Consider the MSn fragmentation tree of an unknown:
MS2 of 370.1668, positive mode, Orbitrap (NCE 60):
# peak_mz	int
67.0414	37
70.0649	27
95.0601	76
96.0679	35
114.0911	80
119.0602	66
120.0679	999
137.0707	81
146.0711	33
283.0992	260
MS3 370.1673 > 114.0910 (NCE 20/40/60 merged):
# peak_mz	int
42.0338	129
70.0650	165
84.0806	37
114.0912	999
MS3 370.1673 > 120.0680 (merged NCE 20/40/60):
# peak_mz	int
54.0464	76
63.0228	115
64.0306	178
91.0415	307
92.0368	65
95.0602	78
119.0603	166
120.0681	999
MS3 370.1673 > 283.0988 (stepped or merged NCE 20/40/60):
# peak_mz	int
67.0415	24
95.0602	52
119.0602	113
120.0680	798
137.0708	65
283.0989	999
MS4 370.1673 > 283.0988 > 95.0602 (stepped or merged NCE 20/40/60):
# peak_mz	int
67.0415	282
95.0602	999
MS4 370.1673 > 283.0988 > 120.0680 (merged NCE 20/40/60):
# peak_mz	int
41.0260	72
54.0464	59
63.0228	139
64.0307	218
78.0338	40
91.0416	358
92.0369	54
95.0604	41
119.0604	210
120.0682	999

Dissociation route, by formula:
C19H21FN5O2+ -(C13H9FN4O)-> C6H12NO+
C19H21FN5O2+ -(C4H9NO)-> C15H12FN4O+ -(C10H5FN2O)-> C5H7N2+
C19H21FN5O2+ -(C4H9NO)-> C15H12FN4O+ -(C8H4FN2O)-> C7H8N2+
Name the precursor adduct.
[M+H]+
Molecular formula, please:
C19H20FN5O2
Which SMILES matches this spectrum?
Fc1ccc(-c2noc(-c3ccc(NCCN4CCOCC4)nc3)n2)cc1
What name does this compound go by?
5-[3-(4-FLUOROPHENYL)-1,2,4-OXADIAZOL-5-YL]-N-[2-(MORPHOLIN-4-YL)ETHYL]PYRIDIN-2-AMINE
